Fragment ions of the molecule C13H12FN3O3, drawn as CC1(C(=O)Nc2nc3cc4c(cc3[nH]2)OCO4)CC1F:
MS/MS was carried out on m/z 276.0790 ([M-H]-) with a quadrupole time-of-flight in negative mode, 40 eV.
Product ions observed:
++ (5-30%) | 146.0364 202.0262 147.0438 158.0370 227.0703 212.0470 213.0556 228.0777 184.0552 176.0471 198.0678 226.0627 173.0232 132.0326
+++ (>30%) | 174.0310 148.0516
CCS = 163.5
